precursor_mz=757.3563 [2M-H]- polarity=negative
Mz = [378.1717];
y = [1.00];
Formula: C21H22FN5O
Rdbe: 13
Instrument: Bruker timsTOF Pro 2
Collision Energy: 20 eV
Ccs: 274.5
